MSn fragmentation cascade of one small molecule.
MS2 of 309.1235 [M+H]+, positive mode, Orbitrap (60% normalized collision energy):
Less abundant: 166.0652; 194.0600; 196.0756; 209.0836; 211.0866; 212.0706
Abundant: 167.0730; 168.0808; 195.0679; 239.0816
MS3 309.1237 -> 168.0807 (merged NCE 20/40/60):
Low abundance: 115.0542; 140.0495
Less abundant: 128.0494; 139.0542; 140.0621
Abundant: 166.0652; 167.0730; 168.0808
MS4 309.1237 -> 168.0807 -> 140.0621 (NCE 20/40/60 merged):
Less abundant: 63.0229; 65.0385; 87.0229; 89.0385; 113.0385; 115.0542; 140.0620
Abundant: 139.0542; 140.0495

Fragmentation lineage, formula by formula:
C18H17N2O3+ -(C6H7NO3)-> C12H10N+ -(CH2N)-> C11H8+
What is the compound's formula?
C18H16N2O3
In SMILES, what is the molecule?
O=C(NC1CCOC1)c1cc(-c2ccco2)nc2ccccc12
